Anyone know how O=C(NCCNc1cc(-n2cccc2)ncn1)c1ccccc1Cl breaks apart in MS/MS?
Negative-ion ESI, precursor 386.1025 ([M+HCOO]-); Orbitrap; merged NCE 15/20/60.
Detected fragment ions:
m/z,Rel. Int.,assignment
41.9982,236,CNO-
44.9978,108,
159.0676,204,C8H7N4-
228.0883,82,C11H10N5O-
340.0966,999,C17H15ClN5O-
